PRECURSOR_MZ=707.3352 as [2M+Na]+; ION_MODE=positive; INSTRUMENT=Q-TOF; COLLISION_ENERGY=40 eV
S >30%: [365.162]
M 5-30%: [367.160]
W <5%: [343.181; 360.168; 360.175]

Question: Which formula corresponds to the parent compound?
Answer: C15H26N4O3S
